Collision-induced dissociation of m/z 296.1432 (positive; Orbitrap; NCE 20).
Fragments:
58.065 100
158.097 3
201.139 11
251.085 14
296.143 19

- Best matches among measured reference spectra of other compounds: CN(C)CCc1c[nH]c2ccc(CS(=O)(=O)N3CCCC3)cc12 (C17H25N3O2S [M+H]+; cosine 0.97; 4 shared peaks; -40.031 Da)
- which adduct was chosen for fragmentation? [M+H]+
- neutral_monoisotopic_mass: 295.1354
- Molecular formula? C14H21N3O2S
- Chemical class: Organoheterocyclic compounds > Indoles and derivatives > Tryptamines and derivatives
- Known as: sumatriptan
- Deduced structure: c12cc(CS(=O)(=O)NC)ccc1[nH]cc2CCN(C)C
